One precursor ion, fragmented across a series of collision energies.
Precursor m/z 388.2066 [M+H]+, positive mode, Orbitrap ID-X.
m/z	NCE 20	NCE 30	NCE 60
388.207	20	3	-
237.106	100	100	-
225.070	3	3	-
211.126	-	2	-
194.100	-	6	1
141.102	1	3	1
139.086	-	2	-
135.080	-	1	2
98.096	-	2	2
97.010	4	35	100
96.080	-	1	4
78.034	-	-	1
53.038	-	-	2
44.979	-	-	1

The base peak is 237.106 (C12H17N2OS+) when the collision energy is low and 97.010 (C5H5S+) when it is high.
1. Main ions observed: 237.106 C12H17N2OS+, 97.010 C5H5S+
2. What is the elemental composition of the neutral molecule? C21H29N3O2S
3. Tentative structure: COc1ccc(CCNC(=O)NCC2CCN(Cc3ccsc3)CC2)cc1
